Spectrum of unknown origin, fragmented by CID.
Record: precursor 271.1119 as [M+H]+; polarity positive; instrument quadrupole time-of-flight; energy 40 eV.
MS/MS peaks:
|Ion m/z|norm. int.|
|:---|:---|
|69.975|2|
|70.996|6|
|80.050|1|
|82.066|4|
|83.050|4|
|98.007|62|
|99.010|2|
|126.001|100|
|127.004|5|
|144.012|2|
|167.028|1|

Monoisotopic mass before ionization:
270.1038
Precursor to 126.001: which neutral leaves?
C7H15NO2
Q: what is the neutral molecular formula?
C12H18N2O3S
Assigned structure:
CCOC1CN(C(=O)c2cc(C)sn2)CC1CO
